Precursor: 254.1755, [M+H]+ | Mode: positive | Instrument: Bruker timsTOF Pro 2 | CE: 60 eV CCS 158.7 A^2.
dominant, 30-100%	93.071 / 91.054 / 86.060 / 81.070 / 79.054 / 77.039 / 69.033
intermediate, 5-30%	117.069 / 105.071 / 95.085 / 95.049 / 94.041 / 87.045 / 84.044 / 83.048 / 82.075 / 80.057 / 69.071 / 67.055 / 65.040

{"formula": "C14H23NO3", "smiles": "C1(C=C(C)C)C(C(=O)NCCCC(=O)O)C1(C)C"}
